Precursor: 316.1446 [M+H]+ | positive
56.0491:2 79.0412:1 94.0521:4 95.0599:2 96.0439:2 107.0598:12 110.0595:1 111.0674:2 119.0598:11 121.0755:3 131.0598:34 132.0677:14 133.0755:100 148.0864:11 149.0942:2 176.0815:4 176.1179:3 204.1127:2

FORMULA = C17H18FN3O2
GROUPS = amide; benzene ring; pyridine; aryl fluoride
SMILES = CC(Oc1ccccc1F)C(=O)NC1CN(c2ccccn2)C1
NAME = 2-(2-fluorophenoxy)-N-[1-(pyridin-2-yl)azetidin-3-yl]propanamide
INSTRUMENT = Orbitrap ID-X
COLLISION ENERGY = NCE 60
